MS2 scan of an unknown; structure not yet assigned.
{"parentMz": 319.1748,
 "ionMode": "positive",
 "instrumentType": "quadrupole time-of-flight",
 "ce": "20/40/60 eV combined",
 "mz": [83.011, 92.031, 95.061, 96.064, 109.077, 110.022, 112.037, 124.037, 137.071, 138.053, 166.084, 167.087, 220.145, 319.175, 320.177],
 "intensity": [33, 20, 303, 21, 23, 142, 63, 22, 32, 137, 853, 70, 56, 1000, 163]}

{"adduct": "[M+H]+", "formula": "C14H21F3N4O", "smiles": "Cn1nccc1CCC(=O)NC1CCCN(CC(F)(F)F)C1"}
